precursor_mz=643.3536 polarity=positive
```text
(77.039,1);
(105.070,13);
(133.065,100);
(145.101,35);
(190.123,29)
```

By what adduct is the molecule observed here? [2M+H]+. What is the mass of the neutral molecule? 321.1729. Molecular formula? C21H23NO2. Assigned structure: O=C(Cc1ccc2c(c1)CCCC2)NC1CCOc2ccccc21. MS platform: Bruker timsTOF Pro 2. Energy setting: 60 eV. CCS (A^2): 267.6.
